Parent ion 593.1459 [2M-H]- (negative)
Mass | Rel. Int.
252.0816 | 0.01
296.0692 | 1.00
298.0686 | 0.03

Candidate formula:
C14H16ClNO4
Fragment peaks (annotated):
296.0692 C14H15ClNO4-
Instrument:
Bruker timsTOF Pro 2
Energy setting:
20 eV
CCS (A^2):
236.3
